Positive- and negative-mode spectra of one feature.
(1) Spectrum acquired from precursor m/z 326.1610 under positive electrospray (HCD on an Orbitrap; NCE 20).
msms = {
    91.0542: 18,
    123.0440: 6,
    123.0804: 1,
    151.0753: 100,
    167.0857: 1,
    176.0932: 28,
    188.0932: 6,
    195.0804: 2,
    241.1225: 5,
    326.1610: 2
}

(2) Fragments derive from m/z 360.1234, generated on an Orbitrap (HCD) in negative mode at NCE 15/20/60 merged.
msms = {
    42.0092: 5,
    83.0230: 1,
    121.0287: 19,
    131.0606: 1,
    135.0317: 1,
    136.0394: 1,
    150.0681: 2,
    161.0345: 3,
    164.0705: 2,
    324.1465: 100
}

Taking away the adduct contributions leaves 325.1537 from 326.1610 as [M+H]+, 325.1540 from 360.1234 as [M+Cl]-.
- What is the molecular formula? C17H19N5O2
- Fragment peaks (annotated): from the [M+H]+ precursor, 241.1225 C16H17O2+, 188.0932 C9H10N5+, 176.0932 C8H10N5+, 151.0753 C9H11O2+, 91.0542 C7H7+
- Putative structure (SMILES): CCOc1cccc(CNc2nn[nH]n2)c1OCc1ccccc1
